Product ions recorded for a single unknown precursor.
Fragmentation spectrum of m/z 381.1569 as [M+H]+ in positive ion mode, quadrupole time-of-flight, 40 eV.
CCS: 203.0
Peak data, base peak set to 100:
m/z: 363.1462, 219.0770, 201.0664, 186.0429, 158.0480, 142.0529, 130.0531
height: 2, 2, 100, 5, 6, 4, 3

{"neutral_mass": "380.1485", "precursor_ion": "C20H21N4O4+", "fragments": "201.0664 C11H9N2O2+, 186.0429 C10H6N2O2+, 158.0480 C9H6N2O+", "formula": "C20H20N4O4", "rdbe": "13", "groups": "amide, methoxy, carbamate, benzene ring, pyrazole", "smiles": "COC(=O)N(C)c1ccc(NC(=O)c2ccn(-c3cccc(OC)c3)n2)cc1", "name": "methyl N-{4-[1-(3-methoxyphenyl)-1H-pyrazole-3-amido]phenyl}-N-methylcarbamate"}
